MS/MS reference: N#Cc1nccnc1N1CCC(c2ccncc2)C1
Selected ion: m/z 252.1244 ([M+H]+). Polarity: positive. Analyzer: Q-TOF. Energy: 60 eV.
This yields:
strong (>30%) at m/z 93.058 [C6H7N+],118.066 [C8H8N+],120.081 [C8H10N+].
medium (5-30%) at m/z 77.039 [C6H5+],79.042 [C5H5N+],80.050 [C5H6N+],91.055 [C7H7+],92.050 [C6H6N+],103.055 [C8H7+],104.050 [C7H6N+],106.066 [C7H8N+],117.058 [C8H7N+].
weak (<5%) at m/z 78.035 [C5H4N+],79.030 [C4H3N2+],89.039 [C7H5+],132.082 [C9H10N+].
Collision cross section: 158.4
